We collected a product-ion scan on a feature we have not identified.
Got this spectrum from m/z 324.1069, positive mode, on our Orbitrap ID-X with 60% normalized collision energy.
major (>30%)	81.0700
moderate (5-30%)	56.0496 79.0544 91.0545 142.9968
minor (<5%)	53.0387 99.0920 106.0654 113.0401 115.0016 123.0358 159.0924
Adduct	[M+H]+
Formula	C16H18FNO3S
Smiles	O=S(=O)(c1ccc(F)cc1)C1CN(C(=O)C2CC=CCC2)C1
